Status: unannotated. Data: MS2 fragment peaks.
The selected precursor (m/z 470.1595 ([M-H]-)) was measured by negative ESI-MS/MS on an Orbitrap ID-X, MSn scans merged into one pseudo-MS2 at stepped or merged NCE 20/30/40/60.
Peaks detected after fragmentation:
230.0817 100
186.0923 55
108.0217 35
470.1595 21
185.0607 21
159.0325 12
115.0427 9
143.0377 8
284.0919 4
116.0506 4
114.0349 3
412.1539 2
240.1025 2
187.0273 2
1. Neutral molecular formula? C28H25NO6
2. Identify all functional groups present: carboxylic acid, ketone, benzene ring, indole
3. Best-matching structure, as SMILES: O=C(O)c1ccc2c(c1)c(C(=O)C(C)C)cn2CC(=O)COc1ccc(Oc2ccccc2)cc1
